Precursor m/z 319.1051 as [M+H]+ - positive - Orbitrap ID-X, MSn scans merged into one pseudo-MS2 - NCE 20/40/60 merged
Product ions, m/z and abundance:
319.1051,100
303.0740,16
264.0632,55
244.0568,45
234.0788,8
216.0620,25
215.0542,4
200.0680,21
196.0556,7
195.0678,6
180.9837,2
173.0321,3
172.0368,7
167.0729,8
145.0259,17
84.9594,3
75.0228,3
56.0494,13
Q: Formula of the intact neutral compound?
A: C17H13F3N2O
Q: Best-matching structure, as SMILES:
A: CCc1nc(=O)c2ccccc2n1-c1cccc(C(F)(F)F)c1
